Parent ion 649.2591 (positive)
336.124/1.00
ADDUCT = [2M+Na]+
NEUTRAL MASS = 313.1348
FORMULA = C15H23NO4S
PRECURSOR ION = C30H46N2NaO8S2+
INSTRUMENT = Bruker timsTOF Pro 2
COLLISION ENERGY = 20 eV
CCS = 266.6
